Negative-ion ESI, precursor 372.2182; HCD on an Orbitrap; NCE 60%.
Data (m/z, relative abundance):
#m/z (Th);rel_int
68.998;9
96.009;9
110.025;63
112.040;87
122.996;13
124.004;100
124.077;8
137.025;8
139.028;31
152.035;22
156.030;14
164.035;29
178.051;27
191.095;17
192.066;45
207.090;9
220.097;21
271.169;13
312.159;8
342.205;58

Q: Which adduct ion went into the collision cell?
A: [M-H]-
Q: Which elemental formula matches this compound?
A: C22H31NO4
Q: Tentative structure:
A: CC=CC1C=CC2CC(C)CCC2C1(C)C(O)=C1C(=O)C(CO)N(C)C1=O
Q: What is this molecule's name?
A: Equisetin
